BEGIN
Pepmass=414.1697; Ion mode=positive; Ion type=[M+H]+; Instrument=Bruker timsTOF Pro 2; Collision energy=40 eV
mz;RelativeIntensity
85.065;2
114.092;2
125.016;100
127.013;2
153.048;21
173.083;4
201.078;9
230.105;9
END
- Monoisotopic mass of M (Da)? 413.1619
- Parent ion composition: C21H25ClN5O2+
- Peak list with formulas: 201.078 C10H9N4O+; 153.048 C9H10Cl+; 125.016 C7H6Cl+
- Identify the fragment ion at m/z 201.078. C10H9N4O+
- Which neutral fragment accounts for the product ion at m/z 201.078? C11H16ClNO
- Indicative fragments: 125.016 = chlorobenzyl
- Provide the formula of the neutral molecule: C21H24ClN5O2
- Unsaturation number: 12
- Functional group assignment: methoxy, tertiary amine, benzene ring, piperidine, aryl chloride
- Any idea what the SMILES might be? CCC(c1ccc(Cl)cc1)N1CCC(OC)(c2nc(-c3cnccn3)no2)CC1
